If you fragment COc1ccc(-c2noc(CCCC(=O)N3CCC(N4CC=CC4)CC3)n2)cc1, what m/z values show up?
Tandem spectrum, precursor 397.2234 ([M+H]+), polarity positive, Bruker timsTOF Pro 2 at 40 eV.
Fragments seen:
major, >30%	84.0815 [C5H10N+]; 122.0973 [C8H12N+]; 138.0923 [C8H12NO+]; 149.0721 [C8H9N2O+]; 154.0872; 182.1186; 189.1395 [C12H17N2+]; 203.0825 [C11H11N2O2+]; 217.0984 [C12H13N2O2+]; 245.0930 [C13H13N2O3+]; 249.1607
moderate, 5-30%	166.0878
CCS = 189.1
